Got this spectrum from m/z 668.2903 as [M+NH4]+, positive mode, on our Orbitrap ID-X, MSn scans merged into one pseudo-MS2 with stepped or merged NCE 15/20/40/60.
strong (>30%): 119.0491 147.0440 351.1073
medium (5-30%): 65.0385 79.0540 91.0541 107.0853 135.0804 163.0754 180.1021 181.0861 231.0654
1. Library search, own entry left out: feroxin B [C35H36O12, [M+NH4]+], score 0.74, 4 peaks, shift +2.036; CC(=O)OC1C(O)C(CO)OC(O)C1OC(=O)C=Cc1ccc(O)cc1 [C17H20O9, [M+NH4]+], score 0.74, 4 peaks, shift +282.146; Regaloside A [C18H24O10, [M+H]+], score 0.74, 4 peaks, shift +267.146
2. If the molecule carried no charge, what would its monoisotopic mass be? 650.2575
3. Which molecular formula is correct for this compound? C32H42O14
4. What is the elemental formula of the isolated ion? C32H46NO14+
5. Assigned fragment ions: 351.1073 C17H19O8+, 147.0440 C9H7O2+, 119.0491 C8H7O+
6. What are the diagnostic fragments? 147.0440 = coumaroyl acylium; 91.0541 = benzyl/tropylium
7. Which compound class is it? Prenol lipids / Terpene glycosides
8. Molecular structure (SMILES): CC(=O)OCC1(O)CCC2C(COC3OC(CO)C(O)C(O)C3OC(=O)C=Cc3ccc(O)cc3)=COC(OC(=O)CC(C)C)C21
